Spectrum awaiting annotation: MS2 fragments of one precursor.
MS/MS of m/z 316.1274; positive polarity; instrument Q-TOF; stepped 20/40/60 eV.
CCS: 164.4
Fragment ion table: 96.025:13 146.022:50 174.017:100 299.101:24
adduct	[M+H]+
neutral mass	315.1195
precursor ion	C14H17F3N3O2+
fragments	299.101 C14H14F3N2O2+, 174.017 C7H3F3NO+, 146.022 C6H3F3N+
neutral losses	H3N (ammonia) to 299.101
formula	C14H16F3N3O2
rdbe	7
groups	amide, pyridine, trifluoromethyl
smiles	NC(=O)C1CCCC(NC(=O)c2cccnc2C(F)(F)F)C1
name	N-(3-carbamoylcyclohexyl)-2-(trifluoromethyl)pyridine-3-carboxamide
